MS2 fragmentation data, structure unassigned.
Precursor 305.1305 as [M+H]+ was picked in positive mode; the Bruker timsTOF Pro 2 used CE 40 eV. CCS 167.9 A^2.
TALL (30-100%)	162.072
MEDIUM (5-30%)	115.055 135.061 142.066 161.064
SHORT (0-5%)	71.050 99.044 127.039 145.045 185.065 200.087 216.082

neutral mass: 304.1223
precursor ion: C16H18FN2O3+
fragments: 162.072 C10H9FN+; 161.064 C10H8FN+; 115.055 C9H7+
formula: C16H17FN2O3
smiles: C1(C(=O)NCCc2c[nH]c3ccc(F)cc23)CC1C(=O)OC
